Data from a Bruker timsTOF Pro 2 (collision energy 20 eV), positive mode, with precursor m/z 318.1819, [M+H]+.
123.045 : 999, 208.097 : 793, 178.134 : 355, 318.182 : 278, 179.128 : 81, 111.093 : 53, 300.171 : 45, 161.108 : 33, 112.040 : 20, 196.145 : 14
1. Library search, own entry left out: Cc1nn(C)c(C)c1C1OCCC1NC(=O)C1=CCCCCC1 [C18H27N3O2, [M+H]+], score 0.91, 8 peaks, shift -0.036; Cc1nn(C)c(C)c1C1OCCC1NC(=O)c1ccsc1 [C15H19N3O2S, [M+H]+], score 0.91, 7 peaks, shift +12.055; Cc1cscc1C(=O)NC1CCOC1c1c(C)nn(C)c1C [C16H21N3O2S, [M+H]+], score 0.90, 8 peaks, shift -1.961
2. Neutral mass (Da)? 317.1739
3. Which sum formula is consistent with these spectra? C17H23N3O3
4. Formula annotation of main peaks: 300.171 C17H22N3O2+; 208.097 C11H14NO3+; 178.134 C10H16N3+; 161.108 C10H13N2+; 123.045 C7H7O2+; 111.093 C6H11N2+
5. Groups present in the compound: amide; furan; pyrazole
6. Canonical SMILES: Cc1cc(C(=O)NC2CCOC2c2c(C)nn(C)c2C)c(C)o1
